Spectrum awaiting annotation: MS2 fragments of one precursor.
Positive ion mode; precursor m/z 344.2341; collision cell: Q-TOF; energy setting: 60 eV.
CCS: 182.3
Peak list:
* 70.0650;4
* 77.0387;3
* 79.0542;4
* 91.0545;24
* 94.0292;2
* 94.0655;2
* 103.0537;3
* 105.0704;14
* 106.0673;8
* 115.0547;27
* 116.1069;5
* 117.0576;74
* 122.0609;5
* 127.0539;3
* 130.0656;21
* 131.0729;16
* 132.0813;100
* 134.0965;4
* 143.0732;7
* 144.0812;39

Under [M+H]+, neutral M equals 344.2341 - 1.0073 = 343.2268 Da.
Formula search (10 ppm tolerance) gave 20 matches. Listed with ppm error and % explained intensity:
C20H29N3O2 +2.5 ppm, 98%
C13H26FN9O +7.0 ppm, 75%
C15H27F2N7 -8.1 ppm, 72%
C25H29N -9.3 ppm, 95%
Checked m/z 122.0609 again - fits C7H8NO+ under C20H29N3O2, nothing fits under C25H29N.
Record: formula C20H29N3O2; mass accuracy +2.5 ppm; RDBE 8; chosen by fragment support.
Fragment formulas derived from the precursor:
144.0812 C10H10N+, loss of C10H20N2O2
132.0813 C9H10N+, loss of C11H20N2O2
117.0576 C8H7N+, loss of C12H23N2O2
115.0547 C9H7+, loss of C11H23N3O2
91.0545 C7H7+, loss of C13H23N3O2; benzyl/tropylium
Structural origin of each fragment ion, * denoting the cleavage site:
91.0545 *Cc1ccccc1*
Hit: 3-[(2-{[4-(hydroxymethyl)piperidin-1-yl]methyl}phenyl)amino]-1-(prop-2-en-1-yl)pyrrolidin-2-one, C20H29N3O2, C=CCN1CCC(Nc2ccccc2CN2CCC(CO)CC2)C1=O
